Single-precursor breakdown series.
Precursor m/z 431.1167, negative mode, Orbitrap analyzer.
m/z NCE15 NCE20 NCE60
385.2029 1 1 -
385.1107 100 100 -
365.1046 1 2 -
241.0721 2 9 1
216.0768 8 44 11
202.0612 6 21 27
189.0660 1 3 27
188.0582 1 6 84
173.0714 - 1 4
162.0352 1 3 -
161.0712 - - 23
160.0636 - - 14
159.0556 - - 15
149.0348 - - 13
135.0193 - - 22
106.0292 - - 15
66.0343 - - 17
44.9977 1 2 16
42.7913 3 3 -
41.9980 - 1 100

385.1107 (C19H15F2N4O3-) dominates at low energy and 41.9980 (CNO-) at high energy.
Adduct: [M+HCOO]-
Fragments: 385.1107 C19H15F2N4O3-; 216.0768 C11H10N3O2-; 202.0612 C10H8N3O2-; 149.0348 C7H5N2O2-; 106.0292 C6H4NO-; 66.0343 C4H4N-; 41.9980 CNO-
Formula: C19H16F2N4O3
Smiles: O=C(Cn1cc(-c2nc(C3CC3)no2)ccc1=O)NCc1ccc(F)cc1F
